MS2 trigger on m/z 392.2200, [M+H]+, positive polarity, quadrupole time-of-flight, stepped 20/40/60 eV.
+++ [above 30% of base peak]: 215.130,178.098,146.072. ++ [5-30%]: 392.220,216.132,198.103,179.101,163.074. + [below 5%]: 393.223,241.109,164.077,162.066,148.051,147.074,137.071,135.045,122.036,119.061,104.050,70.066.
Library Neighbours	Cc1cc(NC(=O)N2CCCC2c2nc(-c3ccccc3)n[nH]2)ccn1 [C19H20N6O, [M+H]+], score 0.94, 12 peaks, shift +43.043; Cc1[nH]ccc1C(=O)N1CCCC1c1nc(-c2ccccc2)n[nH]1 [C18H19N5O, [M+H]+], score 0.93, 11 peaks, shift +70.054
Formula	C21H25N7O
Fragments	215.130 C12H15N4+, 198.103 C12H12N3+, 178.098 C9H12N3O+, 146.072 C8H8N3+, 122.036 C5H4N3O+
Diagnostic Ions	70.066 = pyrrolinium (proline/pyrrolidine immonium)
Rdbe	13
Smiles	CC(C)(C)c1ncc(NC(=O)N2CCCC2c2nc(-c3ccccc3)n[nH]2)cn1
